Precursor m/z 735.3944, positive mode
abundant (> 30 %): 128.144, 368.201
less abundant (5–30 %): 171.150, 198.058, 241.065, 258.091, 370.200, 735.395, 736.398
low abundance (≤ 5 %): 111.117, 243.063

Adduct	[2M+H]+
Formula	C18H29N3O3S
Smiles	CNS(=O)(=O)c1cccc(C(C)NC(=O)NC2CCC(C)(C)CC2)c1
Instrument	Bruker timsTOF Pro 2
Collision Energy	stepped 20/40/60 eV
Ccs	270.0
